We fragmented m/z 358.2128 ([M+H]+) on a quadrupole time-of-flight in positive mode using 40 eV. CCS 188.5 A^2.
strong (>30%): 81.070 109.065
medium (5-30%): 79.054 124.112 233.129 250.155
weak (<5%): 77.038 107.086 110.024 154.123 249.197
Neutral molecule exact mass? 357.2052
Peak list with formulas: 250.155 C13H20N3O2+; 233.129 C13H17N2O2+; 154.123 C9H16NO+; 124.112 C8H14N+; 110.024 C5H4NO2+; 109.065 C7H9O+; 81.070 C6H9+; 79.054 C6H7+
Going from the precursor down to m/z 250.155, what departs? C7H8O
Neutral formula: C20H27N3O3
Rings/DBs: 9
What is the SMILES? O=C(NC1CN(C(=O)Cc2ccon2)CC2(CCC2)C1)C1C2CCCC21
